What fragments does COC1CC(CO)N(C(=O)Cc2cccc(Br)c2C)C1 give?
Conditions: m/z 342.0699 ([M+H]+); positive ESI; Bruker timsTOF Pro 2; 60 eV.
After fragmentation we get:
peak_mz = 77.038 78.047 80.050 82.066 100.077 103.055 104.062 114.091 132.102 182.981
rel_int = 9 13 8 21 9 32 42 5 3 100
ann = [C6H5+] [C6H6+] [C5H6N+] [C5H8N+] [C5H10NO+] [C8H7+] [C8H8+] [C6H12NO+] [C6H14NO2+] [C8H8Br+]
CCS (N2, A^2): 168.3
